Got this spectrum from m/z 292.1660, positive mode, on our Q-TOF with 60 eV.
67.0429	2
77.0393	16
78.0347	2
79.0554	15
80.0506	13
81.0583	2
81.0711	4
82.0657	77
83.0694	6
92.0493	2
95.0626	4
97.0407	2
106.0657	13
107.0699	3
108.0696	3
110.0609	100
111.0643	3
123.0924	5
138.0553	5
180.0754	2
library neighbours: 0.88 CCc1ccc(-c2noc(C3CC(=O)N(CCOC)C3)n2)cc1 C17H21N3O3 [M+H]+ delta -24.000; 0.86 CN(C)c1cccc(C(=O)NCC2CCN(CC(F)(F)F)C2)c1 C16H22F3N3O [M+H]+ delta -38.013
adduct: [M+H]+
formula: C15H21N3O3
fragments: 123.0924 C7H11N2+; 110.0609 C6H8NO+; 82.0657 C5H8N+; 80.0506 C5H6N+; 79.0554 C6H7+
groups: lactam; methoxy
smiles: C=C1CC(C)(c2noc(C3CC(=O)N(CCOC)C3)n2)C1
name: 1-(2-methoxyethyl)-4-[3-(1-methyl-3-methylidenecyclobutyl)-1,2,4-oxadiazol-5-yl]pyrrolidin-2-one
